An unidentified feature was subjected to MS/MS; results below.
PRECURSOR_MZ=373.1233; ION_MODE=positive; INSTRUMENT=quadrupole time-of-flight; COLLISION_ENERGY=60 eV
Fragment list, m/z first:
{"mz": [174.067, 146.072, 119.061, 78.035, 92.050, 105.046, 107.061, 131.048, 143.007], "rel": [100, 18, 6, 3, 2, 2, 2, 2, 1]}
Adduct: [M+H]+
Neutral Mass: 372.1153
Fragments: 174.067 C9H8N3O+
Formula: C19H18ClFN4O
Groups: amide, benzene ring, pyrazole, pyrimidine, aryl fluoride, aryl chloride
Smiles: c1(C)cc(C)n2ncc(C(=O)N(Cc3c(F)cccc3Cl)C3CC3)c2n1
